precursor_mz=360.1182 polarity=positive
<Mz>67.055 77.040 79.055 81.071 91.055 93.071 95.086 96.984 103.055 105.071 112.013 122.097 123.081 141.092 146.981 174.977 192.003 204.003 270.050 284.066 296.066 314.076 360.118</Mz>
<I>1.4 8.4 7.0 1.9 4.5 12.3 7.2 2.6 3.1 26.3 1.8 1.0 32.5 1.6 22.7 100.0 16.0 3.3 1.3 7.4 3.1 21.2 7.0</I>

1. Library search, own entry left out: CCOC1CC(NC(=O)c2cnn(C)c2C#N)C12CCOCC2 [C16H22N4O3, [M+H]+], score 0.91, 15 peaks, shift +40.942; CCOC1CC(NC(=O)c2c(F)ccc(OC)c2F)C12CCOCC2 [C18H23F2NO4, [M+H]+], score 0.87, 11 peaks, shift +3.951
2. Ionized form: [M+H]+
3. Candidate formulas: C18H18FN3O2S (+1.5 ppm), C17H20ClF2NO3 (+2.6 ppm), C19H19FNO3P (+6.3 ppm); 93 CHNOPSFCl formulas within 10 ppm
4. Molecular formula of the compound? C17H20ClF2NO3
5. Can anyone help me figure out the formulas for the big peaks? 314.076 C15H15ClF2NO2+; 174.977 C7H2ClF2O+; 146.981 C6H2ClF2+
6. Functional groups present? amide; benzene ring; aryl fluoride; aryl chloride
7. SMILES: CCOC1CC(NC(=O)c2cc(F)c(Cl)cc2F)C12CCOCC2
8. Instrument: Bruker timsTOF Pro 2
9. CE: stepped 20/40/60 eV
10. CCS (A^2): 178.7
